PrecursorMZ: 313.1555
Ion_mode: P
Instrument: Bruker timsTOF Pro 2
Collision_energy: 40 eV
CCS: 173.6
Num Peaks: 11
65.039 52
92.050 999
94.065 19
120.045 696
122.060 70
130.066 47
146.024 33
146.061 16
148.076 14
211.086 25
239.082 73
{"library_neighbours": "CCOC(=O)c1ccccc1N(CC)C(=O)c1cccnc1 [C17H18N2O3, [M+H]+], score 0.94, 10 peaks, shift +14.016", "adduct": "[M+H]+", "formula": "C18H20N2O3", "groups": "ester; amide; benzene ring; pyridine", "smiles": "CCOC(=O)c1ccccc1N(CC)C(=O)c1cncc(C)c1"}
